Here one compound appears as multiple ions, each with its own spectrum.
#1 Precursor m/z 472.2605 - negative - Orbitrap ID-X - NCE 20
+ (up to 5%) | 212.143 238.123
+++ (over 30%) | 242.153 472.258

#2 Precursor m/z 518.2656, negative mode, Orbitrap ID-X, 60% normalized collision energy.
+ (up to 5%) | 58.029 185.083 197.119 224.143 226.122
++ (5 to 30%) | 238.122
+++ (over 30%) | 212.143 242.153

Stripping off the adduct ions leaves 473.2678 from 472.2605 as [M-H]-; 473.2674 from 518.2656 as [M+HCOO]-.
Formula: C29H35N3O3
Smiles: CCc1cccc2c3c([nH]c12)C(CC)(CC(=O)NCC1CC(=O)N(Cc2ccccc2)C1)OCC3
